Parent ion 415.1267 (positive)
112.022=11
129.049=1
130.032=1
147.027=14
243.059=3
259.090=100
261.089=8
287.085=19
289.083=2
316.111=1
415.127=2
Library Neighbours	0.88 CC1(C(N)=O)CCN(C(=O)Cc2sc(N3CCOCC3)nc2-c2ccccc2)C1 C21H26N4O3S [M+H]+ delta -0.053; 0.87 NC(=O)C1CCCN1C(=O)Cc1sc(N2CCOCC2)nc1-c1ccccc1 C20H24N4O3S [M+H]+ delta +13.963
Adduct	[M+H]+
Formula	C20H22N4O2S2
Fragments	287.085 C15H15N2O2S+; 259.090 C14H15N2OS+; 112.022 C5H6NS+
Smiles	O1CCN(c2nc(-c3ccccc3)c(CC(=O)NCc3ncc(C)s3)s2)CC1
Instrument	Bruker timsTOF Pro 2
Collision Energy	40 eV
Ccs	209.8
